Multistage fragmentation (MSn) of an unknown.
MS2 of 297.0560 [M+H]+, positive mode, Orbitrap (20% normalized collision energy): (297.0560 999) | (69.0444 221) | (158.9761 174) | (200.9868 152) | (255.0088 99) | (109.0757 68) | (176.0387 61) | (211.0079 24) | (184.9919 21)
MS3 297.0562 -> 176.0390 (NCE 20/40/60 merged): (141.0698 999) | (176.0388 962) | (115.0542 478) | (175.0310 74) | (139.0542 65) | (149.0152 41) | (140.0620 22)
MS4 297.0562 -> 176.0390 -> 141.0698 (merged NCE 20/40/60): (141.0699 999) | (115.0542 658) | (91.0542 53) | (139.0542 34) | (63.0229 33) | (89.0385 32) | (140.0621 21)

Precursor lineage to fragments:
C14H15Cl2N2O+ -(C3H6ClN2O)-> C11H9Cl+ -(Cl)-> C11H9+
Suggest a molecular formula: C14H14Cl2N2O
Structural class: Benzylethers
Origin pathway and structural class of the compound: Alkaloids; Histidine alkaloids; Imidazole alkaloids
In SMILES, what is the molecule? C=CCOC(Cn1ccnc1)c1ccc(Cl)cc1Cl
Structure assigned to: Enilconazole
